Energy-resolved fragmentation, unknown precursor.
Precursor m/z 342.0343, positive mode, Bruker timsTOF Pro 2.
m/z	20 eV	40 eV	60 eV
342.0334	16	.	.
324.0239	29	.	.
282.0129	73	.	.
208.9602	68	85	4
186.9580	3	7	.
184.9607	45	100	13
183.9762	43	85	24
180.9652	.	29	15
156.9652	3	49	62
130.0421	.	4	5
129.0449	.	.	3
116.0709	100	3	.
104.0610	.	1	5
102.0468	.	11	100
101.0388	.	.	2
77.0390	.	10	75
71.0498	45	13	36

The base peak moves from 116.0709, C5H10NO2+, at the lowest energy to 102.0468, C8H6+, at the highest.
adduct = [M+H]+
fragments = 324.0239 C14H15BrNO3+, 282.0129 C12H13BrNO2+, 208.9602 C9H6BrO+, 183.9762 C7H7BrN+, 180.9652 C8H6Br+, 156.9652 C6H6Br+, 116.0709 C5H10NO2+, 102.0468 C8H6+
formula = C14H16BrNO4
smiles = O=C(O)CC(NC(=O)C1CCCO1)c1cccc(Br)c1
name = 3-(3-bromophenyl)-3-[(oxolan-2-yl)formamido]propanoic acid
